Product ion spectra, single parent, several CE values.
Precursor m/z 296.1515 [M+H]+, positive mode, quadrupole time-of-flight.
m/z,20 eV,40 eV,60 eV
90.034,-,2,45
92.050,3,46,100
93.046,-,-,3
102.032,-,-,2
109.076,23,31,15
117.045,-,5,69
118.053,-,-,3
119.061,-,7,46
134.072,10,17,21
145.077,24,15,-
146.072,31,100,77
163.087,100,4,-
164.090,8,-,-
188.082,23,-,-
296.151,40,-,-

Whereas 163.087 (C9H11N2O+) is the most intense fragment under gentle conditions, 92.050 (C6H6N+) prevails under harsh ones.
Fragments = 188.082 C10H10N3O+; 163.087 C9H11N2O+; 146.072 C8H8N3+; 145.077 C9H9N2+; 134.072 C7H8N3+; 119.061 C7H7N2+; 117.045 C7H5N2+; 109.076 C6H9N2+
Formula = C16H17N5O
Smiles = Cc1ccc(C#N)c(NCCC(=O)NCc2ccccn2)n1
